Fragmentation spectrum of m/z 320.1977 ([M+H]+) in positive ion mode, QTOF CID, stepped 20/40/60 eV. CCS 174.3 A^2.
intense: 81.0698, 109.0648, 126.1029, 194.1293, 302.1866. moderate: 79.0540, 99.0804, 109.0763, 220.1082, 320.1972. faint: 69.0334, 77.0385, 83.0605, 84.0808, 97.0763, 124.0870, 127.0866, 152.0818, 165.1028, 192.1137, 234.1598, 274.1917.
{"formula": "C17H25N3O3", "precursor_ion": "C17H26N3O3+", "neutral_losses": "H2O (water) to 302.1866", "groups": "amide, alcohol, piperidine", "smiles": "O=C(N1CCCC(c2noc(C3CC3)n2)C1)C1(O)CCCCC1", "name": "1-[3-(5-cyclopropyl-1,2,4-oxadiazol-3-yl)piperidine-1-carbonyl]cyclohexan-1-ol"}
